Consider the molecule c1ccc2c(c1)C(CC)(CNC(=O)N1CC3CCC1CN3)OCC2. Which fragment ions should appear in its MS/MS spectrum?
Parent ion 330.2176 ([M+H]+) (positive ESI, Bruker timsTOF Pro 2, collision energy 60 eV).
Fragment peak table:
77.039 30
79.055 40
81.058 24
94.066 28
96.081 100
113.108 35
129.070 30
139.087 75
Ion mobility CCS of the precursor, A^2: 177.5
